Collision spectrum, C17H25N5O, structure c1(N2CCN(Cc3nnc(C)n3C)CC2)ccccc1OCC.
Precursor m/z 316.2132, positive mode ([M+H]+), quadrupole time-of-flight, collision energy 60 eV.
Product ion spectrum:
Dominant [>30%]: 106.065, 120.045, 132.045, 134.061, 148.076, 175.087, 204.126
Intermediate [5-30%]: 70.065, 80.049, 82.065, 93.034, 98.084, 108.044, 131.063, 146.061, 158.061, 160.076, 161.072, 189.103
CCS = 173.8
